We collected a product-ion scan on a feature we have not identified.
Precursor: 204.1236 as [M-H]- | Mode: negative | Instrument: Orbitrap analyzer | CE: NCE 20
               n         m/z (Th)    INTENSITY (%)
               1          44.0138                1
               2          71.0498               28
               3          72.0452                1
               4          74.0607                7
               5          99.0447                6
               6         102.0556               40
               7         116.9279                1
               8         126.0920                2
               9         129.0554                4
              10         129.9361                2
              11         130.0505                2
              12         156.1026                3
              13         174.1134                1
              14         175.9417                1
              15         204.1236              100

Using [M-H]-, the arithmetic 204.1236 + 1.0073 gives 205.1309 Da for M.
5 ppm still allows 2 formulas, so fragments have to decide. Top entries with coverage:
C9H19NO4 -2.6 ppm, 96%
C10H20FNS +4.0 ppm, 0%
The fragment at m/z 102.0556 argues against C10H20FNS, since only C9H19NO4 gives a fit, namely C4H8NO2-.
C9H19NO4 is favoured by the fragmentation data (-2.6 ppm; RDBE 1).
Consistent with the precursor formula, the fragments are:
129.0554 C6H9O3-, loss of C3H9NO
102.0556 C4H8NO2-, loss of C5H10O2
99.0447 C5H7O2-, loss of C4H11NO2
74.0607 C3H8NO-, loss of C6H10O3
71.0498 C4H7O-, loss of C5H11NO3
With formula C9H19NO4, the structure that explains the spectrum is CC(C)(CO)C(O)C(=O)NCCCO.
Can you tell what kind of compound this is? Fatty Acyls / Fatty amides
